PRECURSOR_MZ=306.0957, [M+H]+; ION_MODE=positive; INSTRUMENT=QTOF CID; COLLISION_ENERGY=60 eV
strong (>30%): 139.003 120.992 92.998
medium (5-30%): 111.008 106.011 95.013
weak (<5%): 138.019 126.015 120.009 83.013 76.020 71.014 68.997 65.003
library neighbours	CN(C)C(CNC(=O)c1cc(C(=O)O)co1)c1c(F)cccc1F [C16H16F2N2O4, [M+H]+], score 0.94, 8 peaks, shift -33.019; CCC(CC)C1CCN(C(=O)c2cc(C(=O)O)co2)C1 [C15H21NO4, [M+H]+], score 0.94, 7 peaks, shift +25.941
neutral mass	305.0875
formula	C13H14F3NO4
fragments	139.003 C6H3O4+, 120.992 C6HO3+, 92.998 C5HO2+
smiles	O=C(O)c1coc(C(=O)N(CC2CCC2)CC(F)(F)F)c1
